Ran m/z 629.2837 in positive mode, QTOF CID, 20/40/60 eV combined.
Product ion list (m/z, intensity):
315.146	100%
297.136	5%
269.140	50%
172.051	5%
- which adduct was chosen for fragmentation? [2M+H]+
- Identify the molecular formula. C16H18N4O3
- Assigned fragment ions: 315.146 C16H19N4O3+, 269.140 C15H17N4O+, 172.051 C9H6N3O+
- Proposed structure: CC1(C(=O)O)CCCN(C(=O)c2ncn(-c3ccccc3)n2)C1
- Common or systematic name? 3-methyl-1-(1-phenyl-1H-1,2,4-triazole-3-carbonyl)piperidine-3-carboxylic acid
